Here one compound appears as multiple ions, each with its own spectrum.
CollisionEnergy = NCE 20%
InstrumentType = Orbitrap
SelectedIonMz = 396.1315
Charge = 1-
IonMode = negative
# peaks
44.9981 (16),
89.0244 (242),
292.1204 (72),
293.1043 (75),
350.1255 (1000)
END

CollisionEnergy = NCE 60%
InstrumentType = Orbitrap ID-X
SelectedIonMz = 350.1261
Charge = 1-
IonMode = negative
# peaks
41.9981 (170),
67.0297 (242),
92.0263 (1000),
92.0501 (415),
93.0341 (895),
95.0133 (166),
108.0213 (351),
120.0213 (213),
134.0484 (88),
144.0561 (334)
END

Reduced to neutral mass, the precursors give 351.1333 from 396.1315 as [M+HCOO]-, 351.1334 from 350.1261 as [M-H]-.
Top-ranked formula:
C18H17N5O3
Determine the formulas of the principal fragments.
from the [M-H]- precursor, 144.0561 C8H6N3-, 93.0341 C6H5O-, 92.0501 C6H6N-, 67.0297 C3H3N2-, 41.9981 CNO-
Write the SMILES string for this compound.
NC(=O)COc1ccc(C(=O)NCc2ccnc(-n3ccnc3)c2)cc1
